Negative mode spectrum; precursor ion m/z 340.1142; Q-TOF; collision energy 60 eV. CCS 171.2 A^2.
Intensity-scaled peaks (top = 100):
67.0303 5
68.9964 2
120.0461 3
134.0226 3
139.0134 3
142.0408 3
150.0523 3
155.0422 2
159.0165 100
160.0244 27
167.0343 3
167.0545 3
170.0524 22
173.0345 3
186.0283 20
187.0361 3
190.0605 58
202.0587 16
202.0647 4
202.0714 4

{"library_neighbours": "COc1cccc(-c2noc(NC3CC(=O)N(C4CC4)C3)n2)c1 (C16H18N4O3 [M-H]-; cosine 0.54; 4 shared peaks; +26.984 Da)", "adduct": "[M-H]-", "formula": "C13H14F3N7O", "precursor_ion": "C13H13F3N7O-", "fragments": "202.0587 C8H7F3N3-, 190.0605 C7H7F3N3-, 186.0283 C7H3F3N3-, 170.0524 C7H6F2N3-, 159.0165 C6H2F3N2-", "smiles": "Cc1cc(C(F)(F)F)nc(N(C)Cc2nnc3n2CCNC3=O)n1"}
